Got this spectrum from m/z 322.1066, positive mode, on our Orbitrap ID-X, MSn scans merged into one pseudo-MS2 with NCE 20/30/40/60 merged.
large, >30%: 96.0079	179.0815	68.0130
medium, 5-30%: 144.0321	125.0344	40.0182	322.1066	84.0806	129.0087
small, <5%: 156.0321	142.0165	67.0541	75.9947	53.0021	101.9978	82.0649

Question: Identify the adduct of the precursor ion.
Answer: [M+H]+
Question: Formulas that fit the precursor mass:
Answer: C14H16ClN5O2 (+0.2 ppm), C9H19ClF3N5S (-2.7 ppm), C10H14F3N7S (+3.0 ppm); 32 CHNOPSFCl formulas within 5 ppm
Question: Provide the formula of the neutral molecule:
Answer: C14H16ClN5O2
Question: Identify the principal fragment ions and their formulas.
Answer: 179.0815 C9H11N2O2+, 96.0079 C4H2NO2+, 68.0130 C3H2NO+
Question: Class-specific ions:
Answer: 84.0806 = tetrahydropyridinium (piperidine type)
Question: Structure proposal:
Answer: CN(c1ncc(Cl)cn1)C1CCN(C(=O)c2ccno2)CC1
Question: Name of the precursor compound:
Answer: 5-chloro-N-methyl-N-[1-(1,2-oxazole-5-carbonyl)piperidin-4-yl]pyrimidin-2-amine
